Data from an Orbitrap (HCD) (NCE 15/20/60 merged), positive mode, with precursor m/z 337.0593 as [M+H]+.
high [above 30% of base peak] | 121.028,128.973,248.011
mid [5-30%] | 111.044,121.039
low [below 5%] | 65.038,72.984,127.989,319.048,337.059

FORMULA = C15H13ClN2O5
FRAGMENTS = 248.011 C12H7ClNO3+, 128.973 C5H2ClO2+, 127.989 C5H3ClNO+
SMILES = O=C(O)CCNC(=O)c1ccc(NC(=O)c2ccc(Cl)o2)cc1
